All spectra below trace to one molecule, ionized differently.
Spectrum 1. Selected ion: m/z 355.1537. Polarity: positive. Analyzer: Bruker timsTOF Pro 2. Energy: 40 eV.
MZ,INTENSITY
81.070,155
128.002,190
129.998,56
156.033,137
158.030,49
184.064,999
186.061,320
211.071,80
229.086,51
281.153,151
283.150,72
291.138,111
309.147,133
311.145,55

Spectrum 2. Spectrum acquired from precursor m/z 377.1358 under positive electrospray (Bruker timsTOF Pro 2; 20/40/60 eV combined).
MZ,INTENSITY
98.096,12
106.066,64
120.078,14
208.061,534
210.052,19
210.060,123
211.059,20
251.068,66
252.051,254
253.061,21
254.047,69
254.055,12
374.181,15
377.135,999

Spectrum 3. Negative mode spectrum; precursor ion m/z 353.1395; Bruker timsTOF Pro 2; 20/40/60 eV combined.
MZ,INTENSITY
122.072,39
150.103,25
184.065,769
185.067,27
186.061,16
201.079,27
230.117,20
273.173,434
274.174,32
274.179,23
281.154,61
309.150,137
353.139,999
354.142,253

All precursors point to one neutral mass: 354.1464 from 355.1537 as [M+H]+; 354.1466 from 377.1358 as [M+Na]+; 354.1468 from 353.1395 as [M-H]-.
formula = C16H23ClN4O3
fragments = from the [M-H]- precursor, 309.150 C15H22ClN4O-; 281.154 C14H22ClN4-; 273.173 C15H21N4O-; 184.065 C8H11ClN3-; 122.072 C6H8N3-
smiles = OC(=O)C1(NC(=O)c2nc(N(CC)CC)ncc2Cl)CCCCC1
